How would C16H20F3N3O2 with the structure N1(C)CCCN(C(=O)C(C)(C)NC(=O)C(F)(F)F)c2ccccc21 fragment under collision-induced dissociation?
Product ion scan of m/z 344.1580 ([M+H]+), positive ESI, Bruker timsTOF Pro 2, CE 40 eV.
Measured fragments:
m (5-30%): 133.077 / 134.086 / 135.092 [C8H11N2+] / 216.126
s (above 30% of base peak): 148.100 [C9H12N2+] / 154.048 [C5H7F3NO+] / 162.116 [C10H14N2+] / 163.123 [C10H15N2+]
Collision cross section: 169.3
